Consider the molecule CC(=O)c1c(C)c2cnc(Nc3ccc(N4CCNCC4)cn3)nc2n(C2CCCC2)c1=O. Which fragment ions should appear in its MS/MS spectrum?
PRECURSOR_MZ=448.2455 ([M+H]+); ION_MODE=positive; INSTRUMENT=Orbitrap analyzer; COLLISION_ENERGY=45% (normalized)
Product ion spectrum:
(83.0599 10) (162.1021 10) (219.0879 2) (280.1189 2) (298.1298 11) (309.1087 3) (319.1300 4) (323.1246 5) (325.1404 4) (335.1252 2) (337.1408 8) (362.1715 6) (380.1830 100)
